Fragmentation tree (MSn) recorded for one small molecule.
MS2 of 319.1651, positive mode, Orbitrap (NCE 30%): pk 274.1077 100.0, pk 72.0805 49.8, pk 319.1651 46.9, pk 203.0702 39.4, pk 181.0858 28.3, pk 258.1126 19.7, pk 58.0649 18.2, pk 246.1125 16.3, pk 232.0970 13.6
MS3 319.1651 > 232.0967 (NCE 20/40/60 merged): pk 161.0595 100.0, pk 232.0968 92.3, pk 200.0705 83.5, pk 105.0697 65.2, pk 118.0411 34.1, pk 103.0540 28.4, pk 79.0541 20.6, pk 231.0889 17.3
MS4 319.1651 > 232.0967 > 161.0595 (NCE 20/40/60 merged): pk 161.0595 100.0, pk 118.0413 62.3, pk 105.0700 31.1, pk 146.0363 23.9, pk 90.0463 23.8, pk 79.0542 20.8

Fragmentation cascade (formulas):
C17H23N2O4+ -(C4H9NO)-> C13H14NO3+ -(C3H5NO)-> C10H9O2+
Adduct: [M+H]+
Formula: C17H22N2O4
Smiles: COc1ccccc1C1C(C(C)=O)=C(O)C(=O)N1CCN(C)C
